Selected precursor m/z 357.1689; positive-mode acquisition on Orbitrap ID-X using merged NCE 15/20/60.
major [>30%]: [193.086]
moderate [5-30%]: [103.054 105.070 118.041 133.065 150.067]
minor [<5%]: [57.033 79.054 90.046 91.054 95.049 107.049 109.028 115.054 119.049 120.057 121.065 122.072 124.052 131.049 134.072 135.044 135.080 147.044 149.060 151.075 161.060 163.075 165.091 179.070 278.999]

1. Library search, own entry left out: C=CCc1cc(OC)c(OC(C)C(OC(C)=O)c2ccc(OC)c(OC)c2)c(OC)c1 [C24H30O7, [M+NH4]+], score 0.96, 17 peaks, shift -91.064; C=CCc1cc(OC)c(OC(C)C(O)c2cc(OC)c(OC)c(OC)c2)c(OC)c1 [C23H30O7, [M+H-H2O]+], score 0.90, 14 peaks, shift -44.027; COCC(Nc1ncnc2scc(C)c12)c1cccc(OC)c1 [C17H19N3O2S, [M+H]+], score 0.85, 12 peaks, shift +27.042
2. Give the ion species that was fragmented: [M+H-H2O]+
3. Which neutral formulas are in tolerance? C21H26O6 (-2.0 ppm), C14H31FN2O4S2 (+3.4 ppm), C14H26N6O4S (-3.8 ppm); 40 CHNOPSFCl formulas within 5 ppm
4. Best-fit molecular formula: C21H26O6
5. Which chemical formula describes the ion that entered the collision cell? C21H25O5+
6. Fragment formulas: 193.086 C11H13O3+; 133.065 C9H9O+; 118.041 C8H6O+; 105.070 C8H9+; 103.054 C8H7+
7. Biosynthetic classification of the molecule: Shikimates and Phenylpropanoids; Lignans
8. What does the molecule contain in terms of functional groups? phenol; alcohol; methoxy; benzene ring
9. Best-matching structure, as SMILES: C=CCc1cc(OC)c(OC(C)C(O)c2ccc(O)c(OC)c2)c(OC)c1
10. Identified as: Myrislignan
